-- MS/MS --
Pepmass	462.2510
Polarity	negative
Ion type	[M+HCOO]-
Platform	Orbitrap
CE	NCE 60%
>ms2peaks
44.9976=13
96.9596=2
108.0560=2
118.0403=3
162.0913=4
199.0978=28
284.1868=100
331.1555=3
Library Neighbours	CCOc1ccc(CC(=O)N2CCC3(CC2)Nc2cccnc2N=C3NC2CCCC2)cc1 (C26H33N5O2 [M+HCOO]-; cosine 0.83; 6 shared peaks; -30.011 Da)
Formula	C25H31N5O
Smiles	O=C(CCc1ccccc1)N1CCCC2(C1)Nc1cccnc1N=C2NC1CCCC1
